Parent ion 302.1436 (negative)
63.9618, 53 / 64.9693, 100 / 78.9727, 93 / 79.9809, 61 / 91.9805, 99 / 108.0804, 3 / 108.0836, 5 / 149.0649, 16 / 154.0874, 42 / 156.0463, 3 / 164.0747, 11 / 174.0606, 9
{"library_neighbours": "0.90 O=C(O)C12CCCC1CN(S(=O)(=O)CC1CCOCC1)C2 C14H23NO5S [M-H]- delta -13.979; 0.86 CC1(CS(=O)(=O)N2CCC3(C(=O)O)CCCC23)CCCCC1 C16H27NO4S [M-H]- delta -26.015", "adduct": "[M-H]-", "formula": "C14H25NO4S", "fragments": "91.9805 CH2NO2S-, 79.9809 H2NO2S-, 78.9727 HNO2S-, 64.9693 HO2S-, 63.9618 O2S-", "smiles": "CC(C)(C)CCS(=O)(=O)N1CCC2(C(=O)O)CCCC12", "instrument": "Bruker timsTOF Pro 2", "collision_energy": "60 eV", "ccs": "170.8"}
